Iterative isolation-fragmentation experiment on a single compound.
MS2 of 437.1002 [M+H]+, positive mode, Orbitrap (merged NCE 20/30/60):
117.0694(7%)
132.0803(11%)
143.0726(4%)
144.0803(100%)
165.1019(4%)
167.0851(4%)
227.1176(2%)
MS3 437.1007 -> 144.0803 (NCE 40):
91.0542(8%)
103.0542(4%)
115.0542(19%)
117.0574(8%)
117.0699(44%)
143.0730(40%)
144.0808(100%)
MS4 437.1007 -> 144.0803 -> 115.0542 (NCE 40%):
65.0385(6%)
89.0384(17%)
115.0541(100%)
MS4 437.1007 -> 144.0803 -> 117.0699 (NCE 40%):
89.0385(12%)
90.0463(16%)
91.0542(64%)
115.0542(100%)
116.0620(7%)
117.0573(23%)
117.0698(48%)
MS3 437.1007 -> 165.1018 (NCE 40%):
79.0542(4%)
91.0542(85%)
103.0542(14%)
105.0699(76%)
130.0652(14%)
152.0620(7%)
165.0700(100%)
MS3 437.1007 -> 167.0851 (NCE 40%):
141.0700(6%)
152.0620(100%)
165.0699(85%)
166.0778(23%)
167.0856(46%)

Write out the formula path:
C20H22FN2O4S2+ -(C10H12FNO4S2)-> C10H10N+ -(CH3N)-> C9H7+
C20H22FN2O4S2+ -(C10H12FNO4S2)-> C10H10N+ -(CHN)-> C9H9+
1. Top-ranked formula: C20H21FN2O4S2
2. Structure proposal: O=S1(=O)CC(NCCc2c[nH]c3ccccc23)C(S(=O)(=O)c2ccc(F)cc2)C1
